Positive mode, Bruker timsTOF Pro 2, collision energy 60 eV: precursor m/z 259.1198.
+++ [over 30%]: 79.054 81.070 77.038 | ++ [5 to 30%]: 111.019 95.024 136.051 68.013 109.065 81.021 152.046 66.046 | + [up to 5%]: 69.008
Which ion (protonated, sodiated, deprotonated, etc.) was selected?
[M+H]+
Which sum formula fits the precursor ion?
C13H15N4O2+
Q: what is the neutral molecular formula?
C13H14N4O2
Annotation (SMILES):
COc1cc(-c2noc(C3C4CCCC43)n2)ncn1
Which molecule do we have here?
4-(5-{bicyclo[3.1.0]hexan-6-yl}-1,2,4-oxadiazol-3-yl)-6-methoxypyrimidine
